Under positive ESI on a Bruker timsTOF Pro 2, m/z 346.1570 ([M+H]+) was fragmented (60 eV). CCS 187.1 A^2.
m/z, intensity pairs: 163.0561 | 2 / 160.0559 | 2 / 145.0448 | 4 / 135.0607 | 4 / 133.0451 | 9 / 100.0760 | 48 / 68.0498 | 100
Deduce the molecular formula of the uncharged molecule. C18H20FN3O3. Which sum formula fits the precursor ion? C18H21FN3O3+. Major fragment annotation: 133.0451 C9H6F+; 100.0760 C5H10NO+; 68.0498 C4H6N+. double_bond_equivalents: 10. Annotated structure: COC1CC(c2nnc(C3CC3c3ccc(F)cc3)o2)N(C(C)=O)C1.
